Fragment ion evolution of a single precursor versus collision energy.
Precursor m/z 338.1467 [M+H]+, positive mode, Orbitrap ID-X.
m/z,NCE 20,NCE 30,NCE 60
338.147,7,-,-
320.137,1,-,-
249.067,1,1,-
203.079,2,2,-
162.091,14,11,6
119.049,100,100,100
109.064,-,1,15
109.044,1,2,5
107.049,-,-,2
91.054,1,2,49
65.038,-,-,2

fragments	162.091 C10H12NO+, 119.049 C8H7O+, 91.054 C7H7+
formula	C17H18F3N3O
smiles	Cc1ccccc1C(=O)NCCn1nc(C(F)(F)F)cc1C1CC1
